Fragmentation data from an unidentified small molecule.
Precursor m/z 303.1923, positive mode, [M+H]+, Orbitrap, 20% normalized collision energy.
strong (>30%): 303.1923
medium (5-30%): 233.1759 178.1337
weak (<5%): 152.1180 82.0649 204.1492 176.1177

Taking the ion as [M+H]+, the neutral mass is 303.1923 - 1.0073 = 302.1850 Da.
7 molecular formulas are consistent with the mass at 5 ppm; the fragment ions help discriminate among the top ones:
C15H30N2S2 -0.1 ppm, 6%
C15H22N6O -1.6 ppm, 100%
C7H24ClFN10 -2.6 ppm, 42%
C14H26N2O5 +2.8 ppm, 51%
Result: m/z 178.1337 explained (C10H16N3+, C15H22N6O); not explained (C14H26N2O5).
Formula C15H22N6O matches the most product ion signal (-1.6 ppm, 8 rings plus double bonds).
Fragments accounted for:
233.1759 C13H21N4+, loss of C2H2N2O
178.1337 C10H16N3+, loss of C5H7N3O
152.1180 C8H14N3+, loss of C7H9N3O
82.0649 C5H8N+, loss of C10H15N5O
Substructures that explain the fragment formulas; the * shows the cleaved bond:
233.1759 *CN1CCN(c2ccc(C(C)(C)C)nn2)CC1
152.1180 *N(*)c1ccc(C(C)(C)C)nn1
So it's CC(C)(C)c1ccc(N2CCN(Cc3ncon3)CC2)nn1, which fits C15H22N6O.
